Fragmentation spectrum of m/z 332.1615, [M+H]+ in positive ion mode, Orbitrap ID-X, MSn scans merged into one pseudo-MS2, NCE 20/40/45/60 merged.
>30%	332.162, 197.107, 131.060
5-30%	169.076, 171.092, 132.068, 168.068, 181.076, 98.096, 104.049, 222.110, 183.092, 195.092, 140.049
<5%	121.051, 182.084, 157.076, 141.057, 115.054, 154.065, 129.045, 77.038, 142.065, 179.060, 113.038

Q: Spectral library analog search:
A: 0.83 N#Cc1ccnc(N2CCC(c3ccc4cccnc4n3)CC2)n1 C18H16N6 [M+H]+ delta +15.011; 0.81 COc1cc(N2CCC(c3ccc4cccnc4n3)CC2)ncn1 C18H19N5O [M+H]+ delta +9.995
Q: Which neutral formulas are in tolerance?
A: C12H24F3N3O2S (+0.3 ppm), C18H17N7 (-1.0 ppm), C15H26FN3S2 (-3.0 ppm), C17H21N3O4 (+3.1 ppm), C9H26ClN7O2S (-4.5 ppm); 21 CHNOPSFCl formulas within 5 ppm
Q: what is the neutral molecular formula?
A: C18H17N7
Q: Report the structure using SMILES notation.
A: c1cnc2nc(C3CCN(c4ccc5nncn5n4)CC3)ccc2c1
